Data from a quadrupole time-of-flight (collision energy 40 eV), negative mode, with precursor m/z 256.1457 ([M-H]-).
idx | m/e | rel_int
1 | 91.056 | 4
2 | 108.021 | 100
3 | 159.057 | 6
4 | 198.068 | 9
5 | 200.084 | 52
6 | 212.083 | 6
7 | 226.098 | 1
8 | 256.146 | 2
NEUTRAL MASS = 257.1528
FRAGMENTS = 200.084 C11H10N3O-; 198.068 C11H8N3O-; 108.021 C4H2N3O-
FORMULA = C15H19N3O
SMILES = c1c(C)cccc1C(=O)Nc1ccnn1C(C)CC
